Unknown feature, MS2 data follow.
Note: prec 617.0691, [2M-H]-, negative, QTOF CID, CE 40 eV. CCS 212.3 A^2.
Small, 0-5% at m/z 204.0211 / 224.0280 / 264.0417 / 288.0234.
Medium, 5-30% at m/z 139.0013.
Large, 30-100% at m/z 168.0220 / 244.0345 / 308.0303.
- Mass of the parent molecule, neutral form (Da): 309.0380
- Elemental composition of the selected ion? C24H21Cl2F6N2O6-
- Main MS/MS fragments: 308.0303 C12H10ClF3NO3-; 244.0345 C11H9ClF2NO-; 168.0220 C8H7ClNO-
- Suggest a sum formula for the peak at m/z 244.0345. C11H9ClF2NO-
- Anyone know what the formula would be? C12H11ClF3NO3
- How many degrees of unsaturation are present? 6
- Functional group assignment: carboxylic acid, amide, benzene ring, trifluoromethyl, aryl chloride
- Putative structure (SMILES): Cc1cc(Cl)ccc1C(=O)NC(CC(=O)O)C(F)(F)F
- What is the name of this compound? 3-[(4-chloro-2-methylphenyl)formamido]-4,4,4-trifluorobutanoic acid
